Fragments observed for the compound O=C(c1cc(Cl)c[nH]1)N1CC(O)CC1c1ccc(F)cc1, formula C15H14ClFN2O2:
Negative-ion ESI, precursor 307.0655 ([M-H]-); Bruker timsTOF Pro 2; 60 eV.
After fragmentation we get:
ms2:
  - [167.0020, 0.021, "C7H4ClN2O-"]
  - [160.0562, 0.053, "C10H7FN-"]
  - [157.0176, 0.031, "C6H6ClN2O-"]
  - [134.0411, 0.029, "C8H5FN-"]
  - [133.0450, 0.026, "C9H6F-"]
  - [127.9915, 0.039]
  - [126.9827, 0.047, "C5H2ClNO-"]
  - [124.9907, 0.172, "C5H2ClN2-"]
  - [99.9967, 1.000]
  - [98.9886, 0.353]
  - [95.0302, 0.024, "C6H4F-"]
CCS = 169.7
